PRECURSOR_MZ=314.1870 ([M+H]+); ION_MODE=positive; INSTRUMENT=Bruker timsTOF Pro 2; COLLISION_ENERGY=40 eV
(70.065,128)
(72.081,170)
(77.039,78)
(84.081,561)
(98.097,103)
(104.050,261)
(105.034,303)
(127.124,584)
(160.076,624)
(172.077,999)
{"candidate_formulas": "C12H29Cl2N5 (-0.9 ppm), C18H23N3O2 (+2.2 ppm), C17H28ClNO2 (-3.6 ppm), C13H29FNO4P (-6.7 ppm); 25 CHNOPSFCl formulas within 10 ppm", "formula": "C18H23N3O2", "groups": "lactam; tertiary amine; benzene ring", "smiles": "CCC1C(=O)NCCCN1Cc1oc(-c2ccccc2)nc1C"}
